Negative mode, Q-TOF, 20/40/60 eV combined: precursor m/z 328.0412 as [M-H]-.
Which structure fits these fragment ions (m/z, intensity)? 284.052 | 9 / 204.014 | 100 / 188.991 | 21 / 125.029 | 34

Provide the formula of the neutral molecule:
C12H12FN3O5S
MS2 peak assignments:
284.052 C11H11FN3O3S-, 204.014 C7H7FNO3S-
2D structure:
COc1ccc(S(=O)(=O)Nc2cc(C(=O)O)n(C)n2)cc1F
